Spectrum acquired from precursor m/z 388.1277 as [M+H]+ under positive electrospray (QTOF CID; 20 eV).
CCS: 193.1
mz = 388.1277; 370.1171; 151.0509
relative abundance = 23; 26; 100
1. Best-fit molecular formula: C20H16F3N3O2
2. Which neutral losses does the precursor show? H2O (water) to 370.1171
3. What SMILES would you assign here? Cc1n[nH]c(=O)c(C(=O)Nc2ccc(-c3ccccc3)c(C(F)(F)F)c2)c1C
